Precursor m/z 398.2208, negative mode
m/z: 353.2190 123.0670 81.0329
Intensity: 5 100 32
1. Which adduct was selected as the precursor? [M+HCOO]-
2. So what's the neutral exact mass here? 353.2216
3. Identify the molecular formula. C20H27N5O
4. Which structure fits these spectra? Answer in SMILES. C1(c2ccc(CCNC(=O)N3CCn4ncnc4C3)cc2)CCCCC1
5. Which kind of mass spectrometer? Bruker timsTOF Pro 2
6. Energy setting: 40 eV
7. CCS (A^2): 202.0
